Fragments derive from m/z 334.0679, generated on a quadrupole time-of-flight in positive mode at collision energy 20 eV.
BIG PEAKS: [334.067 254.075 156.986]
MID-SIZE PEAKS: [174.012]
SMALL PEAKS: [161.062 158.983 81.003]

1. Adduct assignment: [M+H]+
2. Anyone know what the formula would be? C14H17ClFNO3S
3. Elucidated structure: C1(NC(=O)c2ccc(F)cc2Cl)CCCC(S(C)(=O)=O)C1
